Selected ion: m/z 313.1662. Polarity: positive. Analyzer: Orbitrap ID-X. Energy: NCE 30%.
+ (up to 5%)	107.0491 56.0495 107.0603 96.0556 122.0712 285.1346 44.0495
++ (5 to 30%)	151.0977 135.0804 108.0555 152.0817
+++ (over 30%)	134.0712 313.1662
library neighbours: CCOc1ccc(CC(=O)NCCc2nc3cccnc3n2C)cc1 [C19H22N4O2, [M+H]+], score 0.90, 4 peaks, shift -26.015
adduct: [M+H]+
formula: C17H20N4O2
groups: amide; benzene ring
smiles: c1cc(CC(=O)NC2CN(c3cnccn3)C2)ccc1OCC
name: 2-(4-ethoxyphenyl)-N-[1-(pyrazin-2-yl)azetidin-3-yl]acetamide
